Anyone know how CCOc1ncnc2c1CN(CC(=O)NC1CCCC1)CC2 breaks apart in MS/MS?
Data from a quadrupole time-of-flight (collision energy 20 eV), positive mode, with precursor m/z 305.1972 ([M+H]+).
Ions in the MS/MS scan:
123.0558 : 0.03 "C6H7N2O+"; 135.0559 : 0.04 "C7H7N2O+"; 151.0869 : 0.29 "C8H11N2O+"; 163.0867 : 0.10 "C9H11N2O+"; 180.1137 : 0.02 "C9H14N3O+"; 192.1136 : 0.75 "C10H14N3O+"; 305.1975 : 1.00 "C16H25N4O2+"
